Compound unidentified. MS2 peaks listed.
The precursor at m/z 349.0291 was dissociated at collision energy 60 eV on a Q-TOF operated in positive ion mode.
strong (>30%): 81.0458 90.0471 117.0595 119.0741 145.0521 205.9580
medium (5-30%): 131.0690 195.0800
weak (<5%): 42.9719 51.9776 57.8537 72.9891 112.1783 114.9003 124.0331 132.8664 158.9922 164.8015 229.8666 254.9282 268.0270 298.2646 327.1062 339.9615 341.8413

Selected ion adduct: [M+H]+. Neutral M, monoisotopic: 348.0222. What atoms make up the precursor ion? C14H14BrN4O2+. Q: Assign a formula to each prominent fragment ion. 119.0741 C8H9N+, 117.0595 C8H7N+, 81.0458 C4H5N2+. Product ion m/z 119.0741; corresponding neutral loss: C6H5BrN3O2. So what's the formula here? C14H13BrN4O2. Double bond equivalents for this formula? 10. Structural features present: amide; benzene ring; pyrazole; aryl bromide. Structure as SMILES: O=C(NCc1cc[nH]n1)C(=O)N1CCc2ccc(Br)cc21.
